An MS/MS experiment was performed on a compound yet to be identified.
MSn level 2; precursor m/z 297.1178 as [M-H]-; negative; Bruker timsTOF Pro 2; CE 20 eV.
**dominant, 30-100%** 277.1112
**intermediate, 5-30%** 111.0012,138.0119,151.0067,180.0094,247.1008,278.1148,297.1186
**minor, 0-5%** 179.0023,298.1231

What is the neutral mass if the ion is [M-H]-? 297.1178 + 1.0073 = 298.1251 Da.
A 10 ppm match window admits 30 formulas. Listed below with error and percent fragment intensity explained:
C12H23FO5S +0.2 ppm, 81%
C15H20ClFN2O +0.9 ppm, 93%
C12H20F2O6 +7.7 ppm, 87%
C16H23FS2 +8.6 ppm, 86%
m/z 111.0012: C6H4Cl- (C15H20ClFN2O); unassigned (C12H20F2O6).
On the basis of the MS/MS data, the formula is C15H20ClFN2O (+0.9 ppm; 6 rings and double bonds).
Identify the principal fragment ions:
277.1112 C15H18ClN2O-, loss of hydrogen fluoride (FH)
247.1008 C14H16ClN2-, loss of CH3FO
180.0094 C8H5ClN2O-, loss of C7H14F
151.0067 C7H4ClN2-, loss of C8H15FO
138.0119 C7H5ClN-, loss of C8H14FNO
111.0012 C6H4Cl-, loss of C9H15FN2O
Fragment-to-structure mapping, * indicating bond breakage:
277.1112 *c1cc(Cl)ccc1NCC(=O)NC1CCCCC1C
180.0094 *NC(=O)CNc1ccc(Cl)cc1*
138.0119 *CNc1ccc(Cl)cc1*
111.0012 *c1ccc(Cl)cc1*
Everything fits 2-[(4-chloro-2-fluorophenyl)amino]-N-(2-methylcyclohexyl)acetamide, C15H20ClFN2O, SMILES CC1CCCCC1NC(=O)CNc1ccc(Cl)cc1F.
